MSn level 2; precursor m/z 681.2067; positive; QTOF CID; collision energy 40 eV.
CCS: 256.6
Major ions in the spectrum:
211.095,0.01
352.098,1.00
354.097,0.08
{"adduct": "[2M+Na]+", "neutral_mass": "329.1086", "formula": "C18H19NO3S", "fragments": "352.098 C18H19NNaO3S+"}
